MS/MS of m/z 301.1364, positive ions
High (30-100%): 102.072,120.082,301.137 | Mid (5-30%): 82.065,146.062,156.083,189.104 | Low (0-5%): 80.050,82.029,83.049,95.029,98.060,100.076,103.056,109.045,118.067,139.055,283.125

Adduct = [M+H]+
Formula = C14H18F2N2O3
Precursor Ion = C14H19F2N2O3+
Rdbe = 6
Smiles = O=C(NCCOc1cccc(F)c1)N1CC(F)CC1CO
Instrument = Bruker timsTOF Pro 2
Collision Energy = 20/40/60 eV combined
Ccs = 168.5
